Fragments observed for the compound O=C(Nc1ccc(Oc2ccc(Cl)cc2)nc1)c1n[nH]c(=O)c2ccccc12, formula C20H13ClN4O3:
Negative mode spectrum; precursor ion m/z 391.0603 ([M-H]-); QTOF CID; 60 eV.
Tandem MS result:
102.035 21
117.034 4
117.038 3
117.046 13
127.031 10
145.041 100
Collision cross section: 201.3
